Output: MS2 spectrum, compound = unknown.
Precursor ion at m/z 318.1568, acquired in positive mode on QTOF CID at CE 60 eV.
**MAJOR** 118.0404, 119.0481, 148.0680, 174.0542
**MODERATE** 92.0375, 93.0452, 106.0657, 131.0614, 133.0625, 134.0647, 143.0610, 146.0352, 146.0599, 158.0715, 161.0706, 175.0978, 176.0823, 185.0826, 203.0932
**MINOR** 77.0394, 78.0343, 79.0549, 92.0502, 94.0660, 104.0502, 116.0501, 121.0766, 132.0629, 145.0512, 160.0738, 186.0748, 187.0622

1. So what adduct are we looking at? [M+H]+
2. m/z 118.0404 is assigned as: C6H4N3+
3. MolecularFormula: C15H19N5O3
4. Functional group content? amide; pyridine; morpholine
5. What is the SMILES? CCC(NC(=O)c1ccc2nncn2c1)C(=O)N1CCOCC1
